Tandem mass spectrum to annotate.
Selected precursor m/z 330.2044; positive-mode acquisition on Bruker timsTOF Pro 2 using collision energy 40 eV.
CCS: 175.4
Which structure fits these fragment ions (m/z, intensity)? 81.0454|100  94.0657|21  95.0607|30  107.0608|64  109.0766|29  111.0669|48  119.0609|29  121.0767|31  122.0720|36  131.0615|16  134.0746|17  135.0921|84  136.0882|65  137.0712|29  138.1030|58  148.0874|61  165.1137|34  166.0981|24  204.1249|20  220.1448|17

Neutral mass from [M+H]+: 330.2044 - 1.0073 = 329.1971 Da.
We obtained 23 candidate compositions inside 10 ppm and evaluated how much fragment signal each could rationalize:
C13H24FN7O2 -1.3 ppm, 96%
C16H23N7O +2.2 ppm, 100%
C14H28N5O2P -2.9 ppm, 96%
C16H23N7O accounts for the largest share of fragment intensity and is selected (+2.2 ppm, RDBE 9).
Here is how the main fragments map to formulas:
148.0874 C8H10N3+, loss of C8H14N4O
138.1030 C7H12N3+, loss of C9H12N4O
136.0882 C7H10N3+, loss of C9H14N4O
135.0921 C8H11N2+, loss of C8H13N5O
111.0669 C4H7N4+, loss of C12H17N3O
107.0608 C6H7N2+, loss of C10H17N5O
81.0454 C4H5N2+, loss of C12H19N5O
Portions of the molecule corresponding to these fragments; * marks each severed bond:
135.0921 *C(*)c1ccnn1CC1CC1
111.0669 *c1nnnn1C1CC1
81.0454 *Cn1nccc1*
Candidate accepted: c1cc(C2OCCC2NCc2nnnn2C2CC2)n(CC2CC2)n1, C16H23N7O.
